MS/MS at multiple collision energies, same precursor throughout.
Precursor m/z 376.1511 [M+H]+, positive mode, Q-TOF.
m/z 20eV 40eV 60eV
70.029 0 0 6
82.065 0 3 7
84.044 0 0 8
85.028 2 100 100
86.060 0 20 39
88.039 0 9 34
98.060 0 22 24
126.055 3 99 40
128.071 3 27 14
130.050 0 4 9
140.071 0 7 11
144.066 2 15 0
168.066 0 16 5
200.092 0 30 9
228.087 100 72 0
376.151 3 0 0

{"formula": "C18H21N3O6", "smiles": "COc1ccc(-c2noc(CCC(=O)N3CCOC(CC(=O)O)C3)n2)cc1"}
